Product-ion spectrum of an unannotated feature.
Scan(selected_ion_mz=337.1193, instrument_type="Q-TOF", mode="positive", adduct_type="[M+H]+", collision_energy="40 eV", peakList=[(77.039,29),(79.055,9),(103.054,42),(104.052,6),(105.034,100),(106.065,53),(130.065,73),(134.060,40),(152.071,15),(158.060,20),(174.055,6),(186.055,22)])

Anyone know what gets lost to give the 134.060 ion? C11H9NO3. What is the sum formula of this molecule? C19H16N2O4. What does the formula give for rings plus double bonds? 13. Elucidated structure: Cc1c(NC(=O)Cc2cc(-c3ccccc3)on2)cccc1C(=O)O.
